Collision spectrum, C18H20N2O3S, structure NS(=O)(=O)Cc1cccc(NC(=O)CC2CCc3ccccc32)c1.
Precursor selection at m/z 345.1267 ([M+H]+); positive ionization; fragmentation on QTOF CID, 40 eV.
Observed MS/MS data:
91.055:25[C7H7+] 93.058:7[C6H7N+] 106.065:11[C7H8N+] 108.081:100[C7H10N+] 117.070:21[C9H9+] 129.070:34[C10H9+] 131.086:55[C10H11+] 134.060:8[C8H8NO+]
